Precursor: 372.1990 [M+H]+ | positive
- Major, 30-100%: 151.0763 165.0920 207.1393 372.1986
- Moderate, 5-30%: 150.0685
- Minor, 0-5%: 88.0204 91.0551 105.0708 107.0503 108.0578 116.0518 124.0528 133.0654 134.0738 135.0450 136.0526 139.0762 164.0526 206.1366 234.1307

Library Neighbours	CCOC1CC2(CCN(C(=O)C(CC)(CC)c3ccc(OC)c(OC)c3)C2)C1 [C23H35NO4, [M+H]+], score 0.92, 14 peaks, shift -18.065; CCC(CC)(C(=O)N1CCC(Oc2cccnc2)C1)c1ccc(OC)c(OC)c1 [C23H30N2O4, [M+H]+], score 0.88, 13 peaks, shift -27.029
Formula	C19H27F2NO4
Fragments	164.0526 C6H8F2NO2+, 116.0518 C5H7FNO+
Smiles	CCC(CC)(C(=O)N1CCC(OC(F)F)C1)c1ccc(OC)c(OC)c1
Instrument	Bruker timsTOF Pro 2
Collision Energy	20/40/60 eV combined
Ccs	184.2
